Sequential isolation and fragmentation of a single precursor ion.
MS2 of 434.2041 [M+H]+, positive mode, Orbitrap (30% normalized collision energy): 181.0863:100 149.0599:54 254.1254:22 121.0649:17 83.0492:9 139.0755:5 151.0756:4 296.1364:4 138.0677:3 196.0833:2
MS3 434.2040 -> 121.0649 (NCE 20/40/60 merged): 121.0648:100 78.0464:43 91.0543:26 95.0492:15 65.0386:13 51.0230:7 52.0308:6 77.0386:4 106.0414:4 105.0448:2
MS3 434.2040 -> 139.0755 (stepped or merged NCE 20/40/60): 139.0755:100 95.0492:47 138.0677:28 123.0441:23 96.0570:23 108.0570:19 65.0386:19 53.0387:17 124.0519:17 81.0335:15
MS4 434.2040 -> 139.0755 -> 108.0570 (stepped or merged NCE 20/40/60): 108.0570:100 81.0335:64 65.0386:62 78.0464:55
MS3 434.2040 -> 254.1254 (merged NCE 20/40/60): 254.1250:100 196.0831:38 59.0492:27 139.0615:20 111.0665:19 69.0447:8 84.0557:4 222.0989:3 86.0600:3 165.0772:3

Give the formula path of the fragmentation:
C20H28N5O6+ -(C12H19N5O5)-> C8H9O+
C20H28N5O6+ -(C12H17N5O4)-> C8H11O2+ -(CH3O)-> C7H8O+
C20H28N5O6+ -(C10H12O3)-> C10H16N5O3+
What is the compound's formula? C20H27N5O6. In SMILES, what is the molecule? COCCn1c(NC(CO)c2ccc(OC)c(OC)c2)nc2c1c(=O)n(C)c(=O)n2C. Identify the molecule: Sdz mks 492.
